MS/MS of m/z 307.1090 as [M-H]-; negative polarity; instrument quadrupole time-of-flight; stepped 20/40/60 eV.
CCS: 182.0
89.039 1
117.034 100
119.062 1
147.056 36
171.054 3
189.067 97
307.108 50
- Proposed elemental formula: C18H16N2O3
- Propose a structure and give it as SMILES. CC(=O)Nc1ccc(NC(=O)c2cc3ccccc3o2)cc1C
